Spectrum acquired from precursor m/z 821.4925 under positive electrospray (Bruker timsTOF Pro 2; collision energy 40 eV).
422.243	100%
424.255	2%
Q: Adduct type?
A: [2M+Na]+
Q: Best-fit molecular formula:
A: C23H33N3O3
Q: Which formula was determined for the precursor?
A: C46H66N6NaO6+
